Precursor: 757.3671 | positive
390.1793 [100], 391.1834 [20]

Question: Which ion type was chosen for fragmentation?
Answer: [2M+Na]+
Question: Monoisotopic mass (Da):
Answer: 367.1896
Question: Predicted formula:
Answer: C21H25N3O3
Question: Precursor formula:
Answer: C42H50N6NaO6+
Question: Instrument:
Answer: Bruker timsTOF Pro 2
Question: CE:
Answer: stepped 20/40/60 eV
Question: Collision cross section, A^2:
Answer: 274.5
